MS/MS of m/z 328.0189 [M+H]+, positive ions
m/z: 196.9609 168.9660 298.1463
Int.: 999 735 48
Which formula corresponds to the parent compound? C13H14BrNO4
Ion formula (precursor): C13H15BrNO4+
Peak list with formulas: 196.9609 C8H6BrO+, 168.9660 C7H6Br+
Structure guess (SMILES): C1CN(C(=O)c2cccc(Br)c2C)CC(C(=O)O)O1
Instrument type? Bruker timsTOF Pro 2
CE: 40 eV
CCS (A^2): 162.3
